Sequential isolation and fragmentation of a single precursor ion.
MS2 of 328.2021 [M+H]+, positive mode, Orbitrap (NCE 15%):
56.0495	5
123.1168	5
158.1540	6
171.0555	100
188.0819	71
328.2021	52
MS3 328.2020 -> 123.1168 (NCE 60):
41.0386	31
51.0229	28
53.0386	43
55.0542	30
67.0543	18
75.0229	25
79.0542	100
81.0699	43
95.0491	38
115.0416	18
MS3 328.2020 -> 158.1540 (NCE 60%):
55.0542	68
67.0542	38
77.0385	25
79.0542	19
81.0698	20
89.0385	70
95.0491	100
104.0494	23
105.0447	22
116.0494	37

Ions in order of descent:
C19H26N3O2+ -(C10H11N3O2)-> C9H15+
C19H26N3O2+ -(C10H6N2O)-> C9H20NO+
Question: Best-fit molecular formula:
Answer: C19H25N3O2
Question: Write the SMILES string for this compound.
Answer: CC(C)CC1CC(NC(=O)c2cn[nH]c2-c2ccccc2)CCO1
